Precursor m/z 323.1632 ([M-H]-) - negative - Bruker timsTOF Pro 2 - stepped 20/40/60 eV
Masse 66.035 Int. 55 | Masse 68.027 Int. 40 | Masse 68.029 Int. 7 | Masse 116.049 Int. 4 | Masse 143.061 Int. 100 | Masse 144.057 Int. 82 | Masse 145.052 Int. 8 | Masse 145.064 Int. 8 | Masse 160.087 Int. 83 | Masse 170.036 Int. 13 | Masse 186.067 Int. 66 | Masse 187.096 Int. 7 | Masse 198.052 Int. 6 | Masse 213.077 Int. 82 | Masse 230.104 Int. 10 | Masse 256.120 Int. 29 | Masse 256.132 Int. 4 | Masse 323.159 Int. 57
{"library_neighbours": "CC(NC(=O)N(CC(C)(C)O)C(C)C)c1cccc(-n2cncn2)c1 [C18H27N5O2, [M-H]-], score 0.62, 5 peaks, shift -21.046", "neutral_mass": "324.1699", "formula": "C17H20N6O", "fragments": "213.077 C11H9N4O-; 186.067 C10H8N3O-; 160.087 C9H10N3-; 144.057 C8H6N3-; 143.061 C9H7N2-", "smiles": "c1ncnn1-c1cccc(C(C)NC(=O)NCCn2cccc2)c1"}
